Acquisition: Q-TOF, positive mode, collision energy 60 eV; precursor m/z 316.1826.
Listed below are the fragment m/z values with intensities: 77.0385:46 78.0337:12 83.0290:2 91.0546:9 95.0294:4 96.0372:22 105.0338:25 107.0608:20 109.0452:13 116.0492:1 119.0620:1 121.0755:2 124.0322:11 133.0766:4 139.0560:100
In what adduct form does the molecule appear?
[M+H]+
What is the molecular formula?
C18H22FN3O
Best-matching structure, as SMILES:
COc1ccc(CNC2CCN(c3ccccn3)CC2)cc1F
